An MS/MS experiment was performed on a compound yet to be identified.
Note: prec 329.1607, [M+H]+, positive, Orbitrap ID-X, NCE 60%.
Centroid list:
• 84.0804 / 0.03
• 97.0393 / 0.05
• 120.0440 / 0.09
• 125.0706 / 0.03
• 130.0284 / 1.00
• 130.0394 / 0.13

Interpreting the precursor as [M+H]+ gives M = 329.1607 - 1.0073, i.e. 328.1534 Da.
Within 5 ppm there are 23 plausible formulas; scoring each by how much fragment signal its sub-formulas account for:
C17H20N4O3 -0.4 ppm, 100%
C9H24N6O5S +1.6 ppm, 77%
C10H20N10OS -2.4 ppm, 100%
C11H21N8O2P +2.8 ppm, 100%
C10H17FN10O2 +4.3 ppm, 100%
Candidate C17H20N4O3 preferred (-0.4 ppm, RDBE 10); candidates such as C10H20N10OS achieve the same coverage only with more heteroatom kinds.
Breaking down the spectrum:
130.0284 C8H4NO+, loss of C9H17N3O2
125.0706 C6H9N2O+, loss of C11H12N2O2
120.0440 C7H6NO+, loss of C10H15N3O2
97.0393 C4H5N2O+, loss of C13H16N2O2
84.0804 C5H10N+, loss of C12H11N3O3; tetrahydropyridinium (piperidine type)
Likely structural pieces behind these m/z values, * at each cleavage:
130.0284 *C(=O)c1cccc(C#N)c1
Spectrum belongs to 3-[(3aR,7aS)-1-(2-methoxyethyl)-2-oxo-octahydro-1H-imidazo[4,5-c]pyridine-5-carbonyl]benzonitrile (C17H20N4O3); structure given as O(C)CCN1C(=O)NC2CN(C(=O)c3cccc(C#N)c3)CCC21.
